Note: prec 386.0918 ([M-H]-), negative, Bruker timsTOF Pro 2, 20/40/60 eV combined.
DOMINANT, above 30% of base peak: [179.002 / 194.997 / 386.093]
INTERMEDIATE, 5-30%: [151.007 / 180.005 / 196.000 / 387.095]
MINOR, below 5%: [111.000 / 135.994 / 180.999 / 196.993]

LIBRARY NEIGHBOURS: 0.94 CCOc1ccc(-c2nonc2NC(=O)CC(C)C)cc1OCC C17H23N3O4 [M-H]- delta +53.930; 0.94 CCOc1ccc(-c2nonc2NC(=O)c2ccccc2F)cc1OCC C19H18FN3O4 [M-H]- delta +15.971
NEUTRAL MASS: 387.0986
FORMULA: C19H18ClN3O4
RDBE: 12
SMILES: CCOc1ccc(-c2nonc2NC(=O)c2ccc(Cl)cc2)cc1OCC
NAME: 4-chloro-N-[4-(3,4-diethoxyphenyl)-1,2,5-oxadiazol-3-yl]benzamide
